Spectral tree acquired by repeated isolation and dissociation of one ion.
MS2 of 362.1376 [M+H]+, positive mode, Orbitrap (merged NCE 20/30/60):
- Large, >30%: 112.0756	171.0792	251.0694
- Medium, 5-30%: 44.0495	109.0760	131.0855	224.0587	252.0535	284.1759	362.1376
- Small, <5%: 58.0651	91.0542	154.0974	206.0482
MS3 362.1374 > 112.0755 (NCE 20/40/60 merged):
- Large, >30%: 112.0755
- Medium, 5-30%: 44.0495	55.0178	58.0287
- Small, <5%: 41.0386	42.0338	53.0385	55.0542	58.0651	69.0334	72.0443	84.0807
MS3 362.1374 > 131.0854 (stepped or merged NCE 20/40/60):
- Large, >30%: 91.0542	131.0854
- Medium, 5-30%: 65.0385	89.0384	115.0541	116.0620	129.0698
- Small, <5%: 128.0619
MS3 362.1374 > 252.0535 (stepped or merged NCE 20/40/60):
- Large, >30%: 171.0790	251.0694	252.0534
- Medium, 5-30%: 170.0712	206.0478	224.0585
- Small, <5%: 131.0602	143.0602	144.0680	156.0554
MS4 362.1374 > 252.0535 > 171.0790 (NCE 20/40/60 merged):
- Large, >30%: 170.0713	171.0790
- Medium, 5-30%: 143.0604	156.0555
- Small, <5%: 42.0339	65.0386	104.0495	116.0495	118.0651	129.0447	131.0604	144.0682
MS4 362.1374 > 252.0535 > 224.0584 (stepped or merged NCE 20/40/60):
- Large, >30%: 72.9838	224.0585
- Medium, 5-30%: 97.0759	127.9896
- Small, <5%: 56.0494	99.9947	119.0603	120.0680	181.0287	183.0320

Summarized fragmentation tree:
C17H21ClN5O2+ -(C11H11ClN4O)-> C6H10NO+
C17H21ClN5O2+ -(C6H10N2)-> C11H11ClN3O2+ -(CH2ClO2)-> C10H9N3+
C17H21ClN5O2+ -(C6H10N2)-> C11H11ClN3O2+ -(CO)-> C10H11ClN3O+
{"formula": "C17H20ClN5O2", "smiles": "Cc1cc(C)n(-c2ccc(Cl)c(C(=O)NC3CCN(C)C(=O)C3)n2)n1"}
